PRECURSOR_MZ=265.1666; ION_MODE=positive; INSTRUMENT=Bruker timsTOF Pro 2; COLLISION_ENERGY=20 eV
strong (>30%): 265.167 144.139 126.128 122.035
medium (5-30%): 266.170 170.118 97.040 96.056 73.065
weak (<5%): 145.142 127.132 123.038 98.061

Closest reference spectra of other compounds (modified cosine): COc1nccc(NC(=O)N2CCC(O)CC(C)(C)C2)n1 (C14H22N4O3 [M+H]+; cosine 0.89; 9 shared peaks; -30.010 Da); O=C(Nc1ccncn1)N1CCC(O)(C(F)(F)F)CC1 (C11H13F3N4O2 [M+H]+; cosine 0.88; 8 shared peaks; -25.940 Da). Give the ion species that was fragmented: [M+H]+. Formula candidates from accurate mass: C13H20N4O2 (+2.6 ppm), C13H28OS2 (+4.4 ppm), C8H21ClN8 (+5.9 ppm), C12H24O6 (+7.7 ppm); 7 CHNOPSFCl formulas within 10 ppm. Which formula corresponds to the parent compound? C13H20N4O2. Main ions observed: 170.118 C9H16NO2+; 144.139 C8H18NO+; 126.128 C8H16N+; 122.035 C5H4N3O+; 73.065 C4H9O+. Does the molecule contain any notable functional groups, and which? urea; morpholine; pyrimidine. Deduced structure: CC1(C)CN(C(=O)Nc2ccncn2)CC(C)(C)O1.
